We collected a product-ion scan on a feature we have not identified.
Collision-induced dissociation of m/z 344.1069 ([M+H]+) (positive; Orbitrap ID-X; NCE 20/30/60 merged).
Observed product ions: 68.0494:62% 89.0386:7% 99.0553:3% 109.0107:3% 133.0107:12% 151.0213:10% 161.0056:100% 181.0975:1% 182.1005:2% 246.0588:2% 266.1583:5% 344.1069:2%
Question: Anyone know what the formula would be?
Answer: C17H17N3O3S
Question: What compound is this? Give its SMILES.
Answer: CCc1nnc(C2CC(O)CN2C(=O)c2csc3ccccc23)o1
